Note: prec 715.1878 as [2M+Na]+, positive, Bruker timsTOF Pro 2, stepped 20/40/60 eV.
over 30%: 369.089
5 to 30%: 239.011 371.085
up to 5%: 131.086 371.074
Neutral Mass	346.0987
Formula	C17H18N2O4S
Precursor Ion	C34H36N4NaO8S2+
Smiles	COC(=O)c1ccc(S(=O)(=O)NC2(c3ccccc3)CCC2)cn1
